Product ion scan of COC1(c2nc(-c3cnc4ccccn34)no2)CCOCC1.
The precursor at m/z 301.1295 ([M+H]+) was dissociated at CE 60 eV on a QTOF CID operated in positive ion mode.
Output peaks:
large (> 30 %): 144.057
medium (5–30 %): 78.034, 118.053, 160.051
small (≤ 5 %): 79.042, 85.065, 117.046
CCS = 173.8
